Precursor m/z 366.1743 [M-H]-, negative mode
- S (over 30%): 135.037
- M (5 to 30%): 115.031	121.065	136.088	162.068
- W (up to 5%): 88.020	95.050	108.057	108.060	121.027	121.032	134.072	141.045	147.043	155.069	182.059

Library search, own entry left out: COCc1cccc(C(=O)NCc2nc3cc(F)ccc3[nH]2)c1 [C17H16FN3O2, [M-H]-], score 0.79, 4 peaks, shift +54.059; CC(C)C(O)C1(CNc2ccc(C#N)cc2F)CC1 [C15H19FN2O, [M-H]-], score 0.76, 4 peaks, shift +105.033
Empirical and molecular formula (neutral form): C20H22FN5O
What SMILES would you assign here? c1(C2CC2C)cc(NC(=O)C2CCN(c3ccc(C#N)cc3F)CC2)[nH]n1
Identify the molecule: 1-(4-cyano-2-fluorophenyl)-N-[3-(2-methylcyclopropyl)-1H-pyrazol-5-yl]piperidine-4-carboxamide
Instrument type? Bruker timsTOF Pro 2
Energy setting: 60 eV
Collision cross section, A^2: 200.6
